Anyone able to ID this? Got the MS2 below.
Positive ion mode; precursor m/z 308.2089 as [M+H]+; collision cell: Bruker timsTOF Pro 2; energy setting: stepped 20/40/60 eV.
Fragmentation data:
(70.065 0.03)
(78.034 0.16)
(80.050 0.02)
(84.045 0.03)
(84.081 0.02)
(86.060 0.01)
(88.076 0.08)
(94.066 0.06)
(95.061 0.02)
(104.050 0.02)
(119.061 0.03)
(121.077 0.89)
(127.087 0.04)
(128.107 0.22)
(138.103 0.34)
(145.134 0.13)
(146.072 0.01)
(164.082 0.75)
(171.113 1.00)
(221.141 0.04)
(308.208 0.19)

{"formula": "C15H25N5O2", "smiles": "CC(CNC(=O)NCCNc1ccccn1)N1CCOCC1"}
